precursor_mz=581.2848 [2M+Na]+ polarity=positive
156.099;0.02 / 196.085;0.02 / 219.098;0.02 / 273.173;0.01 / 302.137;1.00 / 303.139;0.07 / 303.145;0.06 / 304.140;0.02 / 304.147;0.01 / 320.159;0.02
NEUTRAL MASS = 279.1471
FORMULA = C15H21NO4
GROUPS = amide, alcohol, morpholine, furan
SMILES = Cc1cc(C(=O)N2CCOCC2C2CCCC2O)co1
INSTRUMENT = Bruker timsTOF Pro 2
COLLISION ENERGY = 60 eV
CCS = 239.3
